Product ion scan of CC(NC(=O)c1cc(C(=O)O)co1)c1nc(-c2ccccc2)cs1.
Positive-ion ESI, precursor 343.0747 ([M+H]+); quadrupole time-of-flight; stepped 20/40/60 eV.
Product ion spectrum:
High [> 30 %]:
188.0543 [C11H10NS+]
Mid [5–30 %]:
91.0552; 134.0193; 135.0270; 343.0752 [C17H15N2O4S+]
